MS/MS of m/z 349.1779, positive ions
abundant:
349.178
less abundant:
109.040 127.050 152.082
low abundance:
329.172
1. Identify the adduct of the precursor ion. [M+H]+
2. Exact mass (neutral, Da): 348.1710
3. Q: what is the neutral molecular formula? C16H21FN6O2
4. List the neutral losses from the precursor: FH (hydrogen fluoride) to 329.172
5. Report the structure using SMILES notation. CC(C)c1nc(N2CCN(C(=O)c3cn(C)cn3)CC2)[nH]c(=O)c1F
6. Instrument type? Orbitrap ID-X
7. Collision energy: NCE 20
